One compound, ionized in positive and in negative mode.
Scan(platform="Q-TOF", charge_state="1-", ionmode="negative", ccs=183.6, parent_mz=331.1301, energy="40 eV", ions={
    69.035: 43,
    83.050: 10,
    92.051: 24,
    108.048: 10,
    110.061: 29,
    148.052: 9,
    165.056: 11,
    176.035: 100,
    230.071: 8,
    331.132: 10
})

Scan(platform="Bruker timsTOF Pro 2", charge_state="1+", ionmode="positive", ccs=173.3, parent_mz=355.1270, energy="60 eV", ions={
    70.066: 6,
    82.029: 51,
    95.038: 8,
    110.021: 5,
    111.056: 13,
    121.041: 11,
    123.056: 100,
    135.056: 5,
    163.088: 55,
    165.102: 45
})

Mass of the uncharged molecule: 332.1374 from 331.1301 as [M-H]-; 332.1378 from 355.1270 as [M+Na]+.
1. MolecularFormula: C17H20N2O5
2. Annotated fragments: from the [M+Na]+ precursor, 123.056 C6H7N2O+, 121.041 C6H5N2O+, 111.056 C5H7N2O+, 95.038 C5H5NO+, 82.029 C4H4NO+
3. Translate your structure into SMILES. COC(=O)c1cc(CNC(=O)Cc2c(C)noc2C)ccc1OC
